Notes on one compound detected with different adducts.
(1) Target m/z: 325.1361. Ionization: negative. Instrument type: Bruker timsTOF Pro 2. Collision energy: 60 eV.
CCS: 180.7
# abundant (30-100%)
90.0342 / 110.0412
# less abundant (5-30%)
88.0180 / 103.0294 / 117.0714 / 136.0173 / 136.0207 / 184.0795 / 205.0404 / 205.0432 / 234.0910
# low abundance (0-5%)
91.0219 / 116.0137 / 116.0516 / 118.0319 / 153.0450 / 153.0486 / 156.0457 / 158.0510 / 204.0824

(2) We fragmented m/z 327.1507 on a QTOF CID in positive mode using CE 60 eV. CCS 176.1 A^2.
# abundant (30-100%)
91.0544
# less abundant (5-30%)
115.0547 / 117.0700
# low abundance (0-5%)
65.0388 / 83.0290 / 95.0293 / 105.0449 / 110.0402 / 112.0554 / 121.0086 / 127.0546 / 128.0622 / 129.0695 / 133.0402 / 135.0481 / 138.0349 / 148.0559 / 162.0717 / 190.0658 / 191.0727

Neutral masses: 326.1434 from 325.1361 as [M-H]-, 326.1434 from 327.1507 as [M+H]+.
Question: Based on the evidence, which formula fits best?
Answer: C19H19FN2O2
Question: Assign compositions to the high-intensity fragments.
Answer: from the [M-H]- precursor, 136.0207 C7H3FNO-; 110.0412 C6H5FN-; 103.0294 C6H3N2-; 90.0342 C6H4N-; 88.0180 C6H2N-
Question: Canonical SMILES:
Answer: NC(=O)c1cc(NC(=O)C2(Cc3ccccc3)CCC2)ccc1F
